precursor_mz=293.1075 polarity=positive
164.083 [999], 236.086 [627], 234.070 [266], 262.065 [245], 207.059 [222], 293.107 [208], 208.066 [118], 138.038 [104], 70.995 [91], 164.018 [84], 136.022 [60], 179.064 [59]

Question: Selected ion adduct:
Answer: [M+H]+
Question: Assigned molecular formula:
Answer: C13H16N4O2S
Question: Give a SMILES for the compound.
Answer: CNC(=O)c1sc(-c2c(C)c(C)nn(C)c2=O)nc1C
Question: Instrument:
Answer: Bruker timsTOF Pro 2
Question: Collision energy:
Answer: 40 eV
Question: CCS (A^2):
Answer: 164.0
